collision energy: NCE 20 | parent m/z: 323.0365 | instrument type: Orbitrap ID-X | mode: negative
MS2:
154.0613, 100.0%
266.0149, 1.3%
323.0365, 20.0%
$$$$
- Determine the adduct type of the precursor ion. [M-H]-
- Which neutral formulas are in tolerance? C9H3F3N10O (-1.7 ppm), C13H13ClN4O2S (-3.1 ppm), C12H10FN4O4P (+4.3 ppm), C13H10ClF5N2 (-4.6 ppm); 52 CHNOPSFCl formulas within 5 ppm
- what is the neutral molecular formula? C13H13ClN4O2S
- Best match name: N-(4-chlorophenyl)-N'-(1,3-dimethyl-2,6-dioxo-1,2,3,6-tetrahydro-4-pyrimidinyl)thiourea
- Top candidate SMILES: Cn1c(NC(=S)Nc2ccc(Cl)cc2)cc(=O)n(C)c1=O
